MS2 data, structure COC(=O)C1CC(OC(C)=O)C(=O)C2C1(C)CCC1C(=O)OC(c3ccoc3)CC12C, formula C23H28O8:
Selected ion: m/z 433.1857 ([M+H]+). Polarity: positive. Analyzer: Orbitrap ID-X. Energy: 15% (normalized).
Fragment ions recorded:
> 287.0549  26
> 313.1425  16
> 355.1542  15
> 373.1641  100
